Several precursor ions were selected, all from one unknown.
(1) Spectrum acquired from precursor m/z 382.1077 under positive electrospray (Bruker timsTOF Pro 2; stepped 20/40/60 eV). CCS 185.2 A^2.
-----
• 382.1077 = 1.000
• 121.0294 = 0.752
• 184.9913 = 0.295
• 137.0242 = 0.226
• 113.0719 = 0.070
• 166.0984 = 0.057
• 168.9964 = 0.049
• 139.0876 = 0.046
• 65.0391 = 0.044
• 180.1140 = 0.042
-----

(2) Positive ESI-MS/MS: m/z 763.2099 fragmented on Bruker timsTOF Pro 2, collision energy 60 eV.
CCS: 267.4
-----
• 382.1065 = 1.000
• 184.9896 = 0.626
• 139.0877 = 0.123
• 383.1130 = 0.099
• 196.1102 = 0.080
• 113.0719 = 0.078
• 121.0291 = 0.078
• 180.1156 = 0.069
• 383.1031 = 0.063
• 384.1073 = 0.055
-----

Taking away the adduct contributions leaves 381.1004 from 382.1077 as [M+H]+; 381.1013 from 763.2099 as [2M+H]+.
- What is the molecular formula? C16H19N3O6S
- MS2 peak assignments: from the [M+H]+ precursor, 184.9913 C7H5O4S+, 168.9964 C7H5O3S+, 166.0984 C8H12N3O+, 121.0294 C7H5O2+, 113.0719 C5H9N2O+
- Deduced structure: c1cc2c(cc1S(=O)(=O)N1CCOC(c3nnc(C(C)C)o3)C1)OCO2
